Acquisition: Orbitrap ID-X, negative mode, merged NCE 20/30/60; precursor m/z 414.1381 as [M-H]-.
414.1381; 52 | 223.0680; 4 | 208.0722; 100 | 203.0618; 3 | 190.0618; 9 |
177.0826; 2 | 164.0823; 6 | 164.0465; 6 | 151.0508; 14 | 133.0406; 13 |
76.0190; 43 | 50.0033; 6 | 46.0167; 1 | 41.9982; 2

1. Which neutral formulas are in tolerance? C17H24Cl2FN7 (-0.1 ppm), C20H19F2N5O3 (-0.5 ppm), C15H20ClF2N9O (+1.5 ppm); 73 CHNOPSFCl formulas within 5 ppm
2. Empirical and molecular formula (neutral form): C20H19F2N5O3
3. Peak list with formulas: 190.0618 C9H8N3O2-; 164.0823 C8H10N3O-; 50.0033 C3N-
4. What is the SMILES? C1CC(NC(=O)c2cnc3c(c2)c(=O)n(C)c(=O)n3C)CN1c1ccc(F)cc1F
